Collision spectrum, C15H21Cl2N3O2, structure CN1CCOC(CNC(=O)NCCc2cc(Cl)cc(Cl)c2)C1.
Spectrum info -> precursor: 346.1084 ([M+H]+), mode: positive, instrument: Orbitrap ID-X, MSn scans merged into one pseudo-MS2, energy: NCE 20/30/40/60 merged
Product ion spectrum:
42.034: 0.08, 70.065: 0.12, 72.081: 0.14,
88.076: 0.12, 112.076: 0.30, 114.091: 0.17,
131.118: 0.20, 157.097: 1.00
